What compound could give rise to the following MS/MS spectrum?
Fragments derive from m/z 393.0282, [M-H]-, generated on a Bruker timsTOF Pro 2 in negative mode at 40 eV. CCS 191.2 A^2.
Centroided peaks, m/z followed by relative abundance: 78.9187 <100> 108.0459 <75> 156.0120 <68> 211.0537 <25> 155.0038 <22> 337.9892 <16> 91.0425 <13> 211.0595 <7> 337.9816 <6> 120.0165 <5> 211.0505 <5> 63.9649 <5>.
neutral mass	394.0351
precursor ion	C17H18BrN2O2S-
fragments	211.0537 C9H11N2O2S-; 156.0120 C6H6NO2S-; 155.0038 C6H5NO2S-; 91.0425 C6H5N-; 78.9187 Br-
diagnostic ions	78.9187 = bromide
formula	C17H19BrN2O2S
rdbe	9
groups	aniline nitrogen, sulfonamide, benzene ring, aryl bromide
smiles	Cc1ccc(CNc2cccc(S(=O)(=O)NC3CC3)c2)cc1Br
